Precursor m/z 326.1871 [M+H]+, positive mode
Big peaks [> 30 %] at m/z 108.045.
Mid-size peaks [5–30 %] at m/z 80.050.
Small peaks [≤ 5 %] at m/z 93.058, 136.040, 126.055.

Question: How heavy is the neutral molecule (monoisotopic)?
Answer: 325.1790
Question: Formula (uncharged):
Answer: C19H23N3O2
Question: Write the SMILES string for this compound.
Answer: Cc1cc(O)nc(C(=O)N2CCC(N(C)c3ccccc3)CC2)c1
Question: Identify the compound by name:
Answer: 4-methyl-6-{4-[methyl(phenyl)amino]piperidine-1-carbonyl}pyridin-2-ol
Question: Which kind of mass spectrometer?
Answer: Bruker timsTOF Pro 2
Question: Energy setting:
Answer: 60 eV
Question: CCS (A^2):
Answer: 174.1
